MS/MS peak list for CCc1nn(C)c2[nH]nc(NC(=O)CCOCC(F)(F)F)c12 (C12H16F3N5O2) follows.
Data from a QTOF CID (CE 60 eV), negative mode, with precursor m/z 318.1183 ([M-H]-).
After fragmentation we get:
strong (>30%): 134.060 119.037
medium (5-30%): 149.084
weak (<5%): 147.067 135.059 120.055 79.031 68.996
Ion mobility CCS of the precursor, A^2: 174.5
